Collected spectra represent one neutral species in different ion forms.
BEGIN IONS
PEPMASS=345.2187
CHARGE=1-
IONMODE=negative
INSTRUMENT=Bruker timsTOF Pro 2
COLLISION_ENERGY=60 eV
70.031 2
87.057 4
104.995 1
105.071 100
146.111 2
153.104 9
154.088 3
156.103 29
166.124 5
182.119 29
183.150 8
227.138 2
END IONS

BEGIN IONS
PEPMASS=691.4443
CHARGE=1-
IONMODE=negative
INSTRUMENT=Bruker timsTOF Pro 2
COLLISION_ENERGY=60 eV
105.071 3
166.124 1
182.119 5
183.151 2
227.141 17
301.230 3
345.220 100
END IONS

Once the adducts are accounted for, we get 346.2260 from 345.2187 as [M-H]-; 346.2258 from 691.4443 as [2M-H]-.
{"formula": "C20H30N2O3", "fragments": "from the [2M-H]- precursor, 345.220 C20H29N2O3-; 227.141 C11H19N2O3-; 182.119 C10H16NO2-", "smiles": "Cc1ccccc1CCNC(=O)C(C)N1CCCC(CCC(=O)O)C1", "name": "3-[1-(1-{[2-(2-methylphenyl)ethyl]carbamoyl}ethyl)piperidin-3-yl]propanoic acid"}
